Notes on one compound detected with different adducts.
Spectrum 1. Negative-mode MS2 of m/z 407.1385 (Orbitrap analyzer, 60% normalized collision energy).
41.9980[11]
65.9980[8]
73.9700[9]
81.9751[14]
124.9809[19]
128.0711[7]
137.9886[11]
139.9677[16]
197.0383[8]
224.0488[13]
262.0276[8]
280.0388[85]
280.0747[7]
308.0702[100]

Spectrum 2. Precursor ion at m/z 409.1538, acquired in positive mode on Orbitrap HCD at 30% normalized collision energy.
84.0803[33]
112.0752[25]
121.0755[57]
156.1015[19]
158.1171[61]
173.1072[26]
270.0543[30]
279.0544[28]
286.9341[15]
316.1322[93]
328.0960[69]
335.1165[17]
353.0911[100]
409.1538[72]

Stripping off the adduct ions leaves 408.1458 from 407.1385 as [M-H]-; 408.1465 from 409.1538 as [M+H]+.
{"formula": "C18H24N4O5S", "fragments": "from the [M+H]+ precursor, 353.0911 C14H17N4O5S+; 279.0544 C11H11N4O3S+; 158.1171 C8H16NO2+; 112.0752 C6H10NO+; 84.0803 C5H10N+", "smiles": "CCCCn1c(=O)[nH]c2c(C(=O)N3CCC(C(=O)OCC)CC3)snc2c1=O"}
